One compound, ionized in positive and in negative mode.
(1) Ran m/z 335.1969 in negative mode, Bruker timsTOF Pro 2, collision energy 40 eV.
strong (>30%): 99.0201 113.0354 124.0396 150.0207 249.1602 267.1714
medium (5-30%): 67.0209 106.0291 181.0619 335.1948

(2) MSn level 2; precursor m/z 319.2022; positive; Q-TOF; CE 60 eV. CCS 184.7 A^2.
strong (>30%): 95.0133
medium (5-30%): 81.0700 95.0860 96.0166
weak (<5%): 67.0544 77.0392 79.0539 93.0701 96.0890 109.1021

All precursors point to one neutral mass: 336.2042 from 335.1969 as [M-H]-, 336.2055 from 319.2022 as [M+H-H2O]+.
formula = C18H28N2O4
fragments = from the [M-H]- precursor, 267.1714 C14H23N2O3-; 150.0207 C7H4NO3-; 124.0396 C6H6NO2-; 113.0354 C4H5N2O2-; 99.0201 C3H3N2O2-
smiles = CC(C)(C)C1CCC(O)(CNC(=O)CNC(=O)c2ccoc2)CC1
name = N-[(4-tert-butyl-1-hydroxycyclohexyl)methyl]-2-[(furan-3-yl)formamido]acetamide
